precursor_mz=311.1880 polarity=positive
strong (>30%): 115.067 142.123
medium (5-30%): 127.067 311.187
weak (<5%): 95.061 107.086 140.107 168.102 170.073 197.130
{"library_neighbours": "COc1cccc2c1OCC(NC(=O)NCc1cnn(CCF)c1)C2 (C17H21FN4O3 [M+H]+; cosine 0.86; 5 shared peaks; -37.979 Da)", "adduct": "[M+H]+", "formula": "C15H23FN4O2", "fragments": "142.123 C8H16NO+, 127.067 C6H8FN2+, 115.067 C5H8FN2+", "smiles": "O=C(NCc1cnn(CCF)c1)NC1CCC2(CC1)COC2", "name": "1-{[1-(2-fluoroethyl)-1H-pyrazol-4-yl]methyl}-3-{2-oxaspiro[3.5]nonan-7-yl}urea", "instrument": "Bruker timsTOF Pro 2", "collision_energy": "20 eV", "ccs": "179.3"}
